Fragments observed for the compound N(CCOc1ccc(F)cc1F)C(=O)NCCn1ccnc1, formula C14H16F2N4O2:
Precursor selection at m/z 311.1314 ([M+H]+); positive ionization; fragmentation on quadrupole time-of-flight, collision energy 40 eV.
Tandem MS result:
(86.048,100) (114.079,40) (243.094,26) (99.056,16) (113.071,13) (70.029,4) (157.046,3)
CCS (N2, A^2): 165.8
